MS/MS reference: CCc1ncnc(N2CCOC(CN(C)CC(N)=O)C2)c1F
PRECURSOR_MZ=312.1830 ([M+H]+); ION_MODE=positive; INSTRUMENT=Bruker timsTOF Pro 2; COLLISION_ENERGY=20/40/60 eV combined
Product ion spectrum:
m/e	I
125.051	53
153.070	73
154.077	63
168.094	301
180.094	52
224.120	429
267.162	81
312.183	999
CCS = 166.7
